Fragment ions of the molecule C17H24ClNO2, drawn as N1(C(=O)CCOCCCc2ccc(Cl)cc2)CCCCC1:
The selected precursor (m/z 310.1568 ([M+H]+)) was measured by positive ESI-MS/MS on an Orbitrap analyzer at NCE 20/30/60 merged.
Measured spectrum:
(69.069,299) C5H9+;
(84.080,42) C5H10N+;
(86.096,407) C5H12N+;
(91.054,53) C7H7+;
(112.075,263) C6H10NO+;
(125.015,200) C7H6Cl+;
(140.107,1000) C8H14NO+;
(310.157,732) C17H25ClNO2+
